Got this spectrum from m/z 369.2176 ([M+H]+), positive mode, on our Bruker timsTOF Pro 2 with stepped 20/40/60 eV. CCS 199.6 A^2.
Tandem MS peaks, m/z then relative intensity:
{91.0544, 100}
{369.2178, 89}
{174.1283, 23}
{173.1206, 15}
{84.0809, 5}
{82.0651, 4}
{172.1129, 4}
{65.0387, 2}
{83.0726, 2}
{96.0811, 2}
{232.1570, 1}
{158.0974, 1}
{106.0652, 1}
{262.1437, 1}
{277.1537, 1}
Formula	C22H28N2O3
Smiles	O=C(COc1ccc(OCC)cc1)NC1CCCN(Cc2ccccc2)C1
